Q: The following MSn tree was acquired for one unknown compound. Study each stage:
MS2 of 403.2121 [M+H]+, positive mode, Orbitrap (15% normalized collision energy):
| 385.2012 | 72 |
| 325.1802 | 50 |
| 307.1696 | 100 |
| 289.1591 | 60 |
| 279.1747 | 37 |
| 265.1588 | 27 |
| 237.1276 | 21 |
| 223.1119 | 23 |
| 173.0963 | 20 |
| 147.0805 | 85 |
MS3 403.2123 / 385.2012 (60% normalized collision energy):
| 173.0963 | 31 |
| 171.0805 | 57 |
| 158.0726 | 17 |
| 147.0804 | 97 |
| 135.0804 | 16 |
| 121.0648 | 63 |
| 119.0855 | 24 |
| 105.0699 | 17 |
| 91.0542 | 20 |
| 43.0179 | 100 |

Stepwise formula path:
C23H31O6+, minus H2O gives C23H29O5+
1. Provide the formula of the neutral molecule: C23H30O6
2. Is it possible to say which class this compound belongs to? Pregnane steroids
3. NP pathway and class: Terpenoids > Steroids
4. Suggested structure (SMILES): CC(=O)OCC(=O)C1(O)CCC2C3CCC4=CC(=O)C=CC4(C)C3C(O)CC21C
5. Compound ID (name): prednisolone acetate
